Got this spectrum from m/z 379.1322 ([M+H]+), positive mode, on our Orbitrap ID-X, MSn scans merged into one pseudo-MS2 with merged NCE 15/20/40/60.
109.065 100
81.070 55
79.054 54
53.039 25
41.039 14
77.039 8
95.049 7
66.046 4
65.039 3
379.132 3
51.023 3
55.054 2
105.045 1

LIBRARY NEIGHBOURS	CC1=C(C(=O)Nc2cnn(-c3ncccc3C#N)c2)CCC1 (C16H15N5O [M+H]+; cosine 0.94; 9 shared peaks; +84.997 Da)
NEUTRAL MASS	378.1249
FORMULA	C18H22N2O5S
FRAGMENTS	109.065 C7H9O+; 81.070 C6H9+; 79.054 C6H7+
SMILES	CC1=C(C(=O)N2CCN(S(=O)(=O)c3ccc(C(=O)O)cc3)CC2)CCC1
